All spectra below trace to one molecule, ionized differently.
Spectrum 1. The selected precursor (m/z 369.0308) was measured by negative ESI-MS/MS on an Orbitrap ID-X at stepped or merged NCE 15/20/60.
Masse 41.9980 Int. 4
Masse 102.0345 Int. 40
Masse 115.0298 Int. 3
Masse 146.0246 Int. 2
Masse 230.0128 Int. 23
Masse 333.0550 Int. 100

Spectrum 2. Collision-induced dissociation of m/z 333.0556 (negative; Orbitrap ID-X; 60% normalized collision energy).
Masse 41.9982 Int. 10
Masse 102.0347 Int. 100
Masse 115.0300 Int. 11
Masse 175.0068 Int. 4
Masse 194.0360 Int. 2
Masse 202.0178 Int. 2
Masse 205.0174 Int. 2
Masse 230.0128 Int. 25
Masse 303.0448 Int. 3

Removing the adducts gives 334.0614 from 369.0308 as [M+Cl]-, 334.0629 from 333.0556 as [M-H]-.
formula: C18H11ClN4O
fragments: from the [M+Cl]- precursor, 333.0550 C18H10ClN4O-; 230.0128 C11H5ClN3O-; 115.0298 C7H3N2-; 102.0345 C7H4N-; 41.9980 CNO-
smiles: N#Cc1ccc(C(=O)Nc2cnc(-c3cccc(Cl)c3)nc2)cc1
name: N-[2-(3-chlorophenyl)pyrimidin-5-yl]-4-cyanobenzamide
